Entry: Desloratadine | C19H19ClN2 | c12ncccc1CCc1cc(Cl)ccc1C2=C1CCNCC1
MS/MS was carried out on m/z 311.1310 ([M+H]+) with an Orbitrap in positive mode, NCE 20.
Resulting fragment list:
Product m/z = 258.127,259.135,282.105,294.104,311.131
Rel. Int. = 0.09,1.00,0.18,0.39,0.88
label = C19H16N+,C19H17N+,C18H17ClN+,C19H17ClN+,C19H20ClN2+
